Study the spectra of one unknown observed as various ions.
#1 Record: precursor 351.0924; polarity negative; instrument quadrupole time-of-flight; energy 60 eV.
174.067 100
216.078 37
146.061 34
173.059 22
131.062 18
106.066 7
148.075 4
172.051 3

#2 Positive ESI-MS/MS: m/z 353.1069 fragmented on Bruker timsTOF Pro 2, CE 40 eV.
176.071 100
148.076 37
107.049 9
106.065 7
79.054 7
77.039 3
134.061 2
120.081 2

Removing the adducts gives 352.0997 from 351.0924 as [M-H]-; 352.0996 from 353.1069 as [M+H]+.
{"formula": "C18H16N4O2S", "fragments": "from the [M-H]- precursor, 148.075 C9H10NO-; 146.061 C9H8NO-; 131.062 C8H7N2-; 106.066 C7H8N-", "smiles": "CC(=O)Nc1cc(C(=O)Nc2nc(-c3ccccc3)ns2)ccc1C"}
